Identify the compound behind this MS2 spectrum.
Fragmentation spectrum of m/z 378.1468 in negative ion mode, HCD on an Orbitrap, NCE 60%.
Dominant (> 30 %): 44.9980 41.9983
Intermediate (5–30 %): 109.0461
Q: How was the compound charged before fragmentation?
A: [M+HCOO]-
Q: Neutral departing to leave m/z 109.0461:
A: C11H15N3O5
Q: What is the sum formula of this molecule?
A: C17H20FN3O3
Q: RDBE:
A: 9
Q: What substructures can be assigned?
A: amide, alcohol, benzene ring, aryl fluoride
Q: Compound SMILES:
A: Cc1noc(C2CC(O)C(CNC(=O)Cc3ccc(F)cc3)C2)n1
